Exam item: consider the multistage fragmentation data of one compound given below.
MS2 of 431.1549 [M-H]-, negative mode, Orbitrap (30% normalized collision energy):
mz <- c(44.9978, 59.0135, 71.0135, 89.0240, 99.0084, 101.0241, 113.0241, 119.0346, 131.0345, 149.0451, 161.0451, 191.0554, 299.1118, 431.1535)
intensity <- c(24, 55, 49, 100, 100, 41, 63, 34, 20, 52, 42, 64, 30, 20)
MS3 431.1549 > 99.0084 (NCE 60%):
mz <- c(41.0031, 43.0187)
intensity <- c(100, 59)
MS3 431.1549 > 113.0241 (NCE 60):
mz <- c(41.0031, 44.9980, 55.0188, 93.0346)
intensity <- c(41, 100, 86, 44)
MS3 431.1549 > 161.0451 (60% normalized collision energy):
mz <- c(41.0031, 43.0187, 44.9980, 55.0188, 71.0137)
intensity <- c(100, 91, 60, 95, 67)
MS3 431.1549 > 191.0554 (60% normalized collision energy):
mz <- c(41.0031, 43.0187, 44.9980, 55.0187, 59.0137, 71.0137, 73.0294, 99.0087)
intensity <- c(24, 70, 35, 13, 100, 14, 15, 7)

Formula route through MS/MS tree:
C19H27O11- -(C15H24O8)-> C4H3O3-
C19H27O11- -(C14H22O8)-> C5H5O3-
C19H27O11- -(C13H18O6)-> C6H9O5-
C19H27O11- -(C12H16O5)-> C7H11O6-
- Determine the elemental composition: C19H28O11
- Natural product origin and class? Shikimates and Phenylpropanoids / Phenylethanoids (C6-C2)
- Structure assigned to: Darendoside A
- Deduced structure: OCC1OC(OCCc2ccc(O)cc2)C(OC2OCC(O)(CO)C2O)C(O)C1O
